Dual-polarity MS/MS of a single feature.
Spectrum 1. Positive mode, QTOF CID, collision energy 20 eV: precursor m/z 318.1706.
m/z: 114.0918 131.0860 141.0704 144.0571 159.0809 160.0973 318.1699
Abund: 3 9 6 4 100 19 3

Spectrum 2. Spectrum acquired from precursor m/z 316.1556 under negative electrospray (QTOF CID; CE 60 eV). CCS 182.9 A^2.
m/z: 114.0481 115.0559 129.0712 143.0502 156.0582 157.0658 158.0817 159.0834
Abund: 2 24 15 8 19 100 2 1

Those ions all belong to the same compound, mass 317.1633 from 318.1706 as [M+H]+, 317.1629 from 316.1556 as [M-H]-.
1. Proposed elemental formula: C18H23NO4
2. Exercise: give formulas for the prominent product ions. from the [M+H]+ precursor, 160.0973 C7H14NO3+, 159.0809 C11H11O+, 144.0571 C10H8O+, 141.0704 C11H9+, 131.0860 C10H11+
3. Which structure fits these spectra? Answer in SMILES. Cc1ccccc1C1CC1C(=O)N(CC(=O)O)C1CCOCC1
